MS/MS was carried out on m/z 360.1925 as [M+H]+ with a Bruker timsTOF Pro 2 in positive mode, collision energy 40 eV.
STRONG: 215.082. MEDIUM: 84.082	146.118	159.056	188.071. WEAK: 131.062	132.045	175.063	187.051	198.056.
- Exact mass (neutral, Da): 359.1845
- Calculated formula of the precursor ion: C19H26N3O4+
- Peak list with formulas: 215.082 C12H11N2O2+; 198.056 C12H8NO2+; 159.056 C9H7N2O+; 146.118 C7H16NO2+; 84.082 C5H10N+
- State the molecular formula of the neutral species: C19H25N3O4
- Calculate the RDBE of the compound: 9
- Report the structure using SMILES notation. OCCOC1CCCN(Cc2c[nH]nc2-c2ccc3c(c2)OCCO3)C1
